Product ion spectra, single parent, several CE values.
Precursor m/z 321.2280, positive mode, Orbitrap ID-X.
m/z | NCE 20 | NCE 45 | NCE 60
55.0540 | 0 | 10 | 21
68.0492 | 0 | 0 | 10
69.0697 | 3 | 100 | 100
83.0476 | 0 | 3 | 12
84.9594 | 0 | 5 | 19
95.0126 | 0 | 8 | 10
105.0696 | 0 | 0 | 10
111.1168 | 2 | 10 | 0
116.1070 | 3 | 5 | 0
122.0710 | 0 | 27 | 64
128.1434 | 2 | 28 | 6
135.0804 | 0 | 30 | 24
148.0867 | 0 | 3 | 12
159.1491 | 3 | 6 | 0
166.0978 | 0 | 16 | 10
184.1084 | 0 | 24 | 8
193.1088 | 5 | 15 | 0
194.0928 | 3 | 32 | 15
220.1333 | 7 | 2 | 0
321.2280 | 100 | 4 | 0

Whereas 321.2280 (C17H29N4O2+) is the most intense fragment under gentle conditions, 69.0697 (C5H9+) prevails under harsh ones.
ADDUCT: [M+H]+
FORMULA: C17H28N4O2
SMILES: O=C(Cc1nc(C2CCOCC2)n[nH]1)NCCCC1CCCC1
